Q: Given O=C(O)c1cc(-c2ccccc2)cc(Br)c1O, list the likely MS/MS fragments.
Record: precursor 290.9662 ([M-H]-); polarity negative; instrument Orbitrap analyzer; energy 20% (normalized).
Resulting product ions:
290.965 100 C13H8BrO3-
246.976 76 C12H8BrO-
78.919 28 Br-
167.050 8 C12H7O-
